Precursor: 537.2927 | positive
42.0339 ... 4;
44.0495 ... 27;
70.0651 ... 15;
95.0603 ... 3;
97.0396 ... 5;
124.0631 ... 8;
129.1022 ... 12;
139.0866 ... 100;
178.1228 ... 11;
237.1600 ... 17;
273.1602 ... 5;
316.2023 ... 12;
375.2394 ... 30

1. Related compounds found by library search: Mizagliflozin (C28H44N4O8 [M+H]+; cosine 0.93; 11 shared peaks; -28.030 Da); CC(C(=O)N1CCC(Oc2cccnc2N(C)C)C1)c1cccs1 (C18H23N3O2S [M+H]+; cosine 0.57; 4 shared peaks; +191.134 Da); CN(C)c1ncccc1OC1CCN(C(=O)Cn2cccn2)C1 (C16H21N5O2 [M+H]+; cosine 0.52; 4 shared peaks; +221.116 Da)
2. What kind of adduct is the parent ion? [M+H]+
3. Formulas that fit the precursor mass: C25H44ClF2N4O2P (-0.8 ppm), C26H40N4O8 (+1.5 ppm), C21H42Cl2N10O2 (-2.8 ppm), C17H43ClFN10O4P (-4.6 ppm); 137 CHNOPSFCl formulas within 5 ppm
4. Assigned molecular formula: C26H40N4O8
5. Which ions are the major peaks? 375.2394 C20H31N4O3+, 139.0866 C7H11N2O+, 44.0495 C2H6N+
6. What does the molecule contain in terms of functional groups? amide, alcohol, secondary amine, glycoside, benzene ring, pyrazole
7. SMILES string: Cc1cc(OCCCNCCC(N)=O)ccc1Cc1c(OC2OC(CO)C(O)C(O)C2O)n[nH]c1C(C)C
8. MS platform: Orbitrap ID-X, MSn scans merged into one pseudo-MS2
9. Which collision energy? stepped or merged NCE 20/30/40/60
